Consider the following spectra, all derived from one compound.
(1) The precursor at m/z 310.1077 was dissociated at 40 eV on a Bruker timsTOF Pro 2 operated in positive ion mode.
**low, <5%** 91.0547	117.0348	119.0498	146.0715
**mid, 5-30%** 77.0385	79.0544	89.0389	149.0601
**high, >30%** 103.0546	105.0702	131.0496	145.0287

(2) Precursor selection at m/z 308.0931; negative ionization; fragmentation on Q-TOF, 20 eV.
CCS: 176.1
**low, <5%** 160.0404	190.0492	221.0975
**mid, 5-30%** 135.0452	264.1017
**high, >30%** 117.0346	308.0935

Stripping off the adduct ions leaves 309.1004 from 310.1077 as [M+H]+; 309.1004 from 308.0931 as [M-H]-.
{"formula": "C18H15NO4", "fragments": "from the [M-H]- precursor, 264.1017 C17H14NO2-; 135.0452 C8H7O2-; 117.0346 C8H5O-", "smiles": "c1oc2ccccc2c1C(=O)NCCc1ccc(C(=O)O)cc1"}
